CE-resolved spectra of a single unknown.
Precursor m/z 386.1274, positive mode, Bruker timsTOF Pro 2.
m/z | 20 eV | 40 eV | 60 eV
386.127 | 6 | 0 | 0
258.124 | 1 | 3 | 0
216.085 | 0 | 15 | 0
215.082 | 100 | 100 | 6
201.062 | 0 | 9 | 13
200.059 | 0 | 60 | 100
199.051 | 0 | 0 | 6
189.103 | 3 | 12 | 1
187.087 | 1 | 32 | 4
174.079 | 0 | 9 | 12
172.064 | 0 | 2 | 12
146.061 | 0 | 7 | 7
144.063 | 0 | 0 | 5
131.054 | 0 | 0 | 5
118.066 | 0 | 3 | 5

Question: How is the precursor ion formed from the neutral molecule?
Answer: [M+H]+
Question: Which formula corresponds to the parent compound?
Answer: C20H20ClN3O3
Question: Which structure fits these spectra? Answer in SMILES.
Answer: COc1ccccc1-c1nn(C)cc1C(=O)NCCOc1ccc(Cl)cc1
Question: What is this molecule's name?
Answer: N-[2-(4-chlorophenoxy)ethyl]-3-(2-methoxyphenyl)-1-methyl-1H-pyrazole-4-carboxamide
